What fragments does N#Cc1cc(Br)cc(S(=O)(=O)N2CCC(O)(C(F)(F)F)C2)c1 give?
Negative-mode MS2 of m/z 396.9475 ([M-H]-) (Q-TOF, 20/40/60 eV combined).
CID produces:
78.9183	32	Br-
128.0487	5
179.9452	38	C7H3BrN-
179.9511	12
195.9396	13
195.9443	6
206.9575	7
243.9066	28	C7H3BrNO2S-
243.9119	40
243.9158	6
260.9660	5
262.9812	100
262.9874	19
326.9424	26	C9H7BrF3N2OS-
326.9503	15
Ion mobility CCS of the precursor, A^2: 166.2
